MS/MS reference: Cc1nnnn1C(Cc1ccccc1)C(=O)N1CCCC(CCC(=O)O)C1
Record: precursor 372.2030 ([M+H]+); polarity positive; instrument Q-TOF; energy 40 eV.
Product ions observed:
Ion m/z	95.086	96.081	105.070	123.081	131.049	138.092	140.071	140.107	156.102	159.092	166.087	260.165
RelativeIntensity	18	70	9	12	8	39	10	100	21	15	16	28
assignment	C7H11+	C6H10N+	C8H9+	C8H11O+	C9H7O+	C8H12NO+	C7H10NO2+	C8H14NO+	C8H14NO2+	-	C9H12NO2+	C16H22NO2+
